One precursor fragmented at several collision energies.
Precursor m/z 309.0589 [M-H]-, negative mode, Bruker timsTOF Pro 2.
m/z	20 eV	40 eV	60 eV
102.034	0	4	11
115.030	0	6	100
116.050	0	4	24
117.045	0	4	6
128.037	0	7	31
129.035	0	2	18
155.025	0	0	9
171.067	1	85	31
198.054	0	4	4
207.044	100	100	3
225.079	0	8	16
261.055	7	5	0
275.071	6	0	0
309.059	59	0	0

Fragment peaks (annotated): 225.079 C12H9N4O-; 207.044 C9H8ClN4-; 171.067 C9H7N4-. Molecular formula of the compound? C13H15ClN4OS. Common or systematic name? N-[3-chloro-4-(5-methyl-1H-1,2,4-triazol-3-yl)phenyl]-2-(methylsulfanyl)propanamide. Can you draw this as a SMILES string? O=C(Nc1ccc(-c2n[nH]c(C)n2)c(Cl)c1)C(C)SC.
